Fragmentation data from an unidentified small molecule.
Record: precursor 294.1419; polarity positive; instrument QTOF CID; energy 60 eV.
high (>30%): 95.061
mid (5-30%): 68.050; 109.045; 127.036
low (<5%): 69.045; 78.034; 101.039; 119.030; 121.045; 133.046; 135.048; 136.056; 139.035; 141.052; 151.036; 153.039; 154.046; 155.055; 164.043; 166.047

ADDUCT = [M+H]+
FORMULA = C15H17F2N3O
NAME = 2-(2,4-difluorophenyl)-4-[(4-methyl-1H-pyrazol-3-yl)methyl]morpholine
SMILES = Cc1c[nH]nc1CN1CCOC(c2ccc(F)cc2F)C1
